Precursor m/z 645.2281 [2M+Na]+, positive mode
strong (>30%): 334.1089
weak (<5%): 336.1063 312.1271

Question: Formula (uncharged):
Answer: C15H21NO4S
Question: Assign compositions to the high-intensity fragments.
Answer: 334.1089 C15H21NNaO4S+
Question: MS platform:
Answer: Bruker timsTOF Pro 2
Question: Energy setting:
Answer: 20 eV
Question: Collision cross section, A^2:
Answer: 241.5
